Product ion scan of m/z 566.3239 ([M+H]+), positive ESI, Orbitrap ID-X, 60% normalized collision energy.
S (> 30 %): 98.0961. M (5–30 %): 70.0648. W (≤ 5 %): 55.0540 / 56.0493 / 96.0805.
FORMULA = C33H39N7O2
DIAGNOSTIC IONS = 70.0648 = pyrrolinium (proline/pyrrolidine immonium)
SMILES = C=CC(=O)N1CCN(c2nc(OCC3CCCN3C)nc3c2CCN(c2cccc4cccc(C)c24)C3)CC1CC#N
